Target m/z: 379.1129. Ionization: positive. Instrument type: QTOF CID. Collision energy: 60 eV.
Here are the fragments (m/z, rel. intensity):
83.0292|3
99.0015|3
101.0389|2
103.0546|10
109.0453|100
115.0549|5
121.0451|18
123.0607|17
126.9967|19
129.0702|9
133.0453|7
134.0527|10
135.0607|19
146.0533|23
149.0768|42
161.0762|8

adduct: [M+H]+
formula: C18H19FN2O4S
smiles: Fc1cccc(C2(C(=O)Nc3nc(C(=O)OCC)cs3)CCOCC2)c1
name: ethyl 2-[4-(3-fluorophenyl)oxane-4-amido]-1,3-thiazole-4-carboxylate
